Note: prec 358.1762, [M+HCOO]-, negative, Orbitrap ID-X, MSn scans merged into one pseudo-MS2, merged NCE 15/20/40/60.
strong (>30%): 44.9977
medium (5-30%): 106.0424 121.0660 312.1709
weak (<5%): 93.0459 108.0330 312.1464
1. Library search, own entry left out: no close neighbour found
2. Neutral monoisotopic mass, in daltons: 313.1790
3. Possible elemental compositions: C10H27N5O4S (-1.2 ppm), C11H28FN5S2 (+3.1 ppm), C18H23N3O2 (-3.3 ppm); 13 CHNOPSFCl formulas within 5 ppm
4. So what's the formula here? C18H23N3O2
5. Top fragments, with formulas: 312.1709 C18H22N3O2-, 121.0660 C8H9O-, 106.0424 C7H6O-
6. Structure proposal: COc1cccc(CC(=O)Nc2cnn(C3CCCC3)c2C)c1
